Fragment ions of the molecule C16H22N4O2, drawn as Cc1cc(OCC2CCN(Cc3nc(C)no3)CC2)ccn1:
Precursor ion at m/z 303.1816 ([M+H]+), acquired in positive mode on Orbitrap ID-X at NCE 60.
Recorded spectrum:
- big peaks (above 30% of base peak): 69.0444 [C3H5N2+], 110.0961 [C7H12N+], 194.1288 [C10H16N3O+]
- mid-size peaks (5-30%): 55.0540 [C4H7+], 82.0648 [C5H8N+], 138.0911 [C8H12NO+]
- small peaks (below 5%): 98.0961 [C6H12N+], 137.1072
